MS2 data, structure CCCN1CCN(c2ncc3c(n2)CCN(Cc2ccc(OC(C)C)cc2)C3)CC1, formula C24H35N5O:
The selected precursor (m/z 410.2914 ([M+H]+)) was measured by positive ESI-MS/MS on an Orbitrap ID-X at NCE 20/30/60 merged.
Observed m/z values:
mz,intensity,formula
86.0960,6,C5H12N+
107.0488,45,C7H7O+
112.1117,12,C7H14N+
113.1070,6,C6H13N2+
148.0866,91,C8H10N3+
149.0960,24,C10H13O+
174.1024,5,C10H12N3+
176.1182,3,C10H14N3+
233.1761,100,C13H21N4+
260.1868,3,C14H22N5+
325.2025,4,C19H25N4O+
410.2912,65,C24H36N5O+
